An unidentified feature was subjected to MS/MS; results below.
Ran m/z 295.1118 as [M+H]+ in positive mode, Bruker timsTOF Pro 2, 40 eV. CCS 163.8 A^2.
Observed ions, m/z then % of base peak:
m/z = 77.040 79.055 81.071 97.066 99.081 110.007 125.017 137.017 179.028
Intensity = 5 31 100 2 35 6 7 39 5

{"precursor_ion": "C14H19N2O3S+", "formula": "C14H18N2O3S", "rdbe": "7", "smiles": "CC(OCC1CCCCO1)c1nc(-c2ccsc2)no1"}
